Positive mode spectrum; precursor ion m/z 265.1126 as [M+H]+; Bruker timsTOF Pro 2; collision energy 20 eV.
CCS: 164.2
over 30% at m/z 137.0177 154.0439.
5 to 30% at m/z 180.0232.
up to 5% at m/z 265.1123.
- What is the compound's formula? C12H16N4OS
- To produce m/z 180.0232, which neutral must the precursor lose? C5H11N
- Deduced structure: C(NC(=O)NC1CC(C)C1)c1cn2ccsc2n1
